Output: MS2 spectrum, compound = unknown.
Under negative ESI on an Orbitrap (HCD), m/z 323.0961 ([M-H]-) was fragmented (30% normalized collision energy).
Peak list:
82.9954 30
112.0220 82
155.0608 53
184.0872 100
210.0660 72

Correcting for [M-H]-, the parent compound comes out at 323.0961 + 1.0073 = 324.1034 Da.
Even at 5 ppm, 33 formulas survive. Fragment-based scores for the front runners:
C9H20N6O3S2 -1.4 ppm, 100%
C9H17F5N4OS -2.9 ppm, 84%
C17H16N4OS -3.4 ppm, 100%
C9H18ClFN8S -4.3 ppm, 100%
Equally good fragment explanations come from C17H16N4OS and C9H20N6O3S2. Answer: C17H16N4OS, with -3.4 ppm error and RDBE 12.
Fragment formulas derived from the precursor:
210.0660 C12H8N3O-, loss of C5H7NS
184.0872 C11H10N3-, loss of C6H5NOS
155.0608 C10H7N2-, loss of C7H8N2OS
112.0220 C5H6NS-, loss of C12H9N3O
82.9954 C4H3S-, loss of C13H12N4O
All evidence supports C17H16N4OS with the connectivity c1(-c2cccnc2)ncccc1CNC(=O)NCc1cccs1.
